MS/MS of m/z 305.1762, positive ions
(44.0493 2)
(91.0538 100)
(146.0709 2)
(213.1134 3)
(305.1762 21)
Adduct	[M+H]+
Neutral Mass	304.1688
Candidate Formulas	C19H20N4 (+0.4 ppm), C15H25FO5 (+1.1 ppm), C9H18F2N10 (+1.7 ppm), C11H24N6O2S (+2.6 ppm), C16H21FN4O (-3.3 ppm); 9 CHNOPSFCl formulas within 5 ppm
Formula	C19H20N4
Smiles	N#Cc1ccc(N2CC3CN(Cc4ccccc4)CC3C2)nc1
Instrument	Orbitrap ID-X
Collision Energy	NCE 30
